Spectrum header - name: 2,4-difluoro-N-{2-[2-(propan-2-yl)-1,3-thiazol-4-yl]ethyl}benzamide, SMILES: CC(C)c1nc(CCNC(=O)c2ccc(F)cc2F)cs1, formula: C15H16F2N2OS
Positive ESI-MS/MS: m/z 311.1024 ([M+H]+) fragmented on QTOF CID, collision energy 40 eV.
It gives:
large, >30%: 141.0157 / 154.0694
medium, 5-30%: 85.0111 / 113.0208 / 139.0460
small, <5%: 138.0383 / 156.0652
Collision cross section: 168.2
